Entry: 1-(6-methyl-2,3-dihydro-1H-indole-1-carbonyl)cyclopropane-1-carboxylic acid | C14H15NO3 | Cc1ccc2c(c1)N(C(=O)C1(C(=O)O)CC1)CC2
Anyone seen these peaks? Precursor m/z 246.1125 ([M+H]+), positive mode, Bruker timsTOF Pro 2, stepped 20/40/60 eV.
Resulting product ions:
91.055 : 59 (C7H7+)
95.013 : 252 (C5H3O2+)
105.070 : 48 (C8H9+)
113.024 : 605 (C5H5O3+)
115.055 : 123 (C9H7+)
116.050 : 44 (C8H6N+)
117.058 : 127 (C8H7N+)
118.065 : 82 (C8H8N+)
119.073 : 183 (C8H9N+)
132.081 : 115 (C9H10N+)
133.089 : 47 (C9H11N+)
134.097 : 932 (C9H12N+)
142.065 : 151 (C10H8N+)
160.076 : 163 (C10H10NO+)
228.103 : 1000 (C14H14NO2+)
246.113 : 94 (C14H16NO3+)
